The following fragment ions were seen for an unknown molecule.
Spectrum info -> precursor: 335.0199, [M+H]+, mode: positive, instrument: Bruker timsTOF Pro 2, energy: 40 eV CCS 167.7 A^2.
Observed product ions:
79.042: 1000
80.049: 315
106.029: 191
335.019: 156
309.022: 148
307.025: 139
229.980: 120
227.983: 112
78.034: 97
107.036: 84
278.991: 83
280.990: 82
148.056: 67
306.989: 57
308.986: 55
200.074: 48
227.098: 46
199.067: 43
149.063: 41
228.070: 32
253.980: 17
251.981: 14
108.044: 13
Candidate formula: C15H12BrFN2O. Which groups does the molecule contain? amide; benzene ring; pyridine; aryl fluoride; aryl bromide. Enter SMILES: O=C(c1ccncc1)N1CCCc2c(F)cc(Br)cc21.
